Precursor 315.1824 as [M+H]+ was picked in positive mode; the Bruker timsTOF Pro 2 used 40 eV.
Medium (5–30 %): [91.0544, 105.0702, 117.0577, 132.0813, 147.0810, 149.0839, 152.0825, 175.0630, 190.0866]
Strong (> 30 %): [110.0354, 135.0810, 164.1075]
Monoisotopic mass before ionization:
314.1743
Report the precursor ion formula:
C17H23N4O2+
Label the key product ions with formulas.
164.1075 C10H14NO+; 135.0810 C9H11O+; 132.0813 C9H10N+; 110.0354 C4H4N3O+; 105.0702 C8H9+
m/z 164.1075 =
C10H14NO+
Product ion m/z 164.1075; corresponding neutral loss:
C7H9N3O
Anything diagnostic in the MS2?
91.0544 = benzyl/tropylium
Which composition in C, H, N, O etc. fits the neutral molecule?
C17H22N4O2
IHD?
9
Structural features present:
methoxy; urea; benzene ring; pyrazole
What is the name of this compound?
5-methoxy-N-[1-(propan-2-yl)-1H-pyrazol-3-yl]-1,2,3,4-tetrahydroisoquinoline-2-carboxamide
Structure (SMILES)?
COc1cccc2c1CCN(C(=O)Nc1ccn(C(C)C)n1)C2
